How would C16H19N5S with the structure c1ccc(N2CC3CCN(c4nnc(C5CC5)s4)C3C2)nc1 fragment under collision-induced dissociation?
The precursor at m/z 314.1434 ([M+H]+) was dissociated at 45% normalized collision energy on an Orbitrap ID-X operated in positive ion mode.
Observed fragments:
5–30 %: m/z 314.144 107.060 95.060 125.017 145.076 154.043
> 30 %: m/z 173.108 220.091
